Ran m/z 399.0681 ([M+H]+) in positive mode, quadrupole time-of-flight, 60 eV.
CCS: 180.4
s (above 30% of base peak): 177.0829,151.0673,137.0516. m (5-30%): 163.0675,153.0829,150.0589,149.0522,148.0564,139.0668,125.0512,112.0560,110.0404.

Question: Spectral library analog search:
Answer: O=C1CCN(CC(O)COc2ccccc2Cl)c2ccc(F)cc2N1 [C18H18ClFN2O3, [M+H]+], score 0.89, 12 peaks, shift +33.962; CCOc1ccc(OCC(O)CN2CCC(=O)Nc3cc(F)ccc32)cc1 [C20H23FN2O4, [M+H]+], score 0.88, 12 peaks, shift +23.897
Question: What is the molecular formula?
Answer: C18H17Cl2FN2O3
Question: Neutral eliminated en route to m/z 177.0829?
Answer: C8H8Cl2O3
Question: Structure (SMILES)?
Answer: O=C1CCN(CC(O)COc2c(Cl)cccc2Cl)c2ccc(F)cc2N1
